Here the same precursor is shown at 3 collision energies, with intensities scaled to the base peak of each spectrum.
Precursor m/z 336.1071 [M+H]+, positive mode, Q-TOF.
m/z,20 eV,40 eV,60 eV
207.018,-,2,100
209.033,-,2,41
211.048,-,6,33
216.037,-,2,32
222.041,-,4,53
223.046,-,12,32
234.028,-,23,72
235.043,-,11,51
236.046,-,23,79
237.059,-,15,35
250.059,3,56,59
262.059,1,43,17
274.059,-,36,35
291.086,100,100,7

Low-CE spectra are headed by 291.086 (C14H10F3N4+); high-CE spectra are headed by 207.018 (C10H2F3N2+).
{"fragments": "291.086 C14H10F3N4+; 274.059 C14H7F3N3+; 262.059 C13H7F3N3+; 250.059 C12H7F3N3+; 234.028 C11H3F3N3+; 223.046 C11H6F3N2+; 211.048 C10H6F3N2+; 209.033 C10H4F3N2+", "formula": "C15H12F3N5O", "smiles": "N#Cc1cnc2c(F)c(F)c(F)cc2c1N1CCNC(C(N)=O)C1"}
